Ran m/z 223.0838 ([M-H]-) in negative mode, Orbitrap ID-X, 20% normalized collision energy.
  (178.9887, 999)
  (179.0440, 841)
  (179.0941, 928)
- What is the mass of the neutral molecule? 224.0909
- Possible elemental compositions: C9H12N4O3 (+0.6 ppm), C7H14F2N4S (+1.6 ppm), C9H20O2S2 (+2.7 ppm), C6H13FN4O4 (-4.5 ppm)
- Best-fit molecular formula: C9H12N4O3
- Top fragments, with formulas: 179.0941 C8H11N4O-
- Groups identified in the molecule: carboxylic acid; amide; pyrrolidine
- Putative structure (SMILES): O=C(O)c1cn(CC(=O)N2CCCC2)nn1
